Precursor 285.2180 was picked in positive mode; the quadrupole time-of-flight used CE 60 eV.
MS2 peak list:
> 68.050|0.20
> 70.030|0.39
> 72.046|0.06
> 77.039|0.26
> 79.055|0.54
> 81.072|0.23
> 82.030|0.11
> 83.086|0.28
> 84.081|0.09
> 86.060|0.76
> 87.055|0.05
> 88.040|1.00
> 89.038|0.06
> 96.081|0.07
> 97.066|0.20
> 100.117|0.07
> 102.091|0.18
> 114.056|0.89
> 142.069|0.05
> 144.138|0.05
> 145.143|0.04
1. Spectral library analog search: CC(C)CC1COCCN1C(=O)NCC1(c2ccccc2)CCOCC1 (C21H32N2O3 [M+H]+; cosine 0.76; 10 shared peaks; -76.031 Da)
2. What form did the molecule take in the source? [M+H]+
3. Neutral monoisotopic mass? 284.2100
4. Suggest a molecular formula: C15H28N2O3
5. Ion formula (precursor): C15H29N2O3+
6. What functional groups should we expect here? urea; morpholine
7. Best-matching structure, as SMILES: CC(C)CC1COCCN1C(=O)NCCC1CCCO1
8. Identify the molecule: 3-(2-methylpropyl)-N-[2-(oxolan-2-yl)ethyl]morpholine-4-carboxamide
